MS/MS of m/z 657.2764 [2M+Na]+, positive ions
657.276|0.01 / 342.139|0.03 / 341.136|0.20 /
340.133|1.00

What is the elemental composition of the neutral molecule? C18H20FNO3. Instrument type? Bruker timsTOF Pro 2. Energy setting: 20 eV. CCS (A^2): 256.7.
